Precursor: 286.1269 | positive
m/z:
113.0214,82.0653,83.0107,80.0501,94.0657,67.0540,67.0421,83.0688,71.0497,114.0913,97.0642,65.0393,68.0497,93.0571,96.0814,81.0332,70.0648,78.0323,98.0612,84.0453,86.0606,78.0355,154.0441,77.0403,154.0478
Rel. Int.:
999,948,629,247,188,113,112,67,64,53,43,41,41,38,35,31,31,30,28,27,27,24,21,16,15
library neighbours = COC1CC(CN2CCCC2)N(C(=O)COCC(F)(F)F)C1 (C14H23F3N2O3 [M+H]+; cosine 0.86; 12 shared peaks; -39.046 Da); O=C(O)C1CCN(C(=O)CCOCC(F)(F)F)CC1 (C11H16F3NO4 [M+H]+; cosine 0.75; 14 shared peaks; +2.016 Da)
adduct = [M+H]+
neutral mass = 285.1188
candidate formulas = C11H18F3NO4 (+2.9 ppm), C9H23N3O3S2 (+5.4 ppm), C9H15F4N5O (-5.8 ppm), C9H16ClN9 (-7.4 ppm); 23 CHNOPSFCl formulas within 10 ppm
formula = C11H18F3NO4
precursor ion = C11H19F3NO4+
fragments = 113.0214 C3H4F3O+, 83.0107 C2H2F3+, 82.0653 C5H8N+, 67.0540 C5H7+, 67.0421 C4H5N+
smiles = FC(F)(F)COCC(=O)N1CC(OC)CC1COC
instrument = Bruker timsTOF Pro 2
collision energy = 60 eV
ccs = 153.7
